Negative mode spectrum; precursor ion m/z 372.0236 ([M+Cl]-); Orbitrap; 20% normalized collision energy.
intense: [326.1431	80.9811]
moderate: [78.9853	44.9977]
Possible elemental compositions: C16H16ClNO3S (+0.8 ppm), C14H9F6NO2 (+1.3 ppm), C9H7F4N7O3 (-1.3 ppm), C14H15N3O3S2 (-3.8 ppm), C10H17ClN5O2PS (+3.8 ppm); 45 CHNOPSFCl formulas within 5 ppm. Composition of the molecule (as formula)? C16H16ClNO3S. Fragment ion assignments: 80.9811 C4HS-. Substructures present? amide, ketone, benzene ring, thiophene, aryl chloride. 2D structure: CC(=O)c1ccc(CCNC(=O)COc2ccc(Cl)cc2)s1.
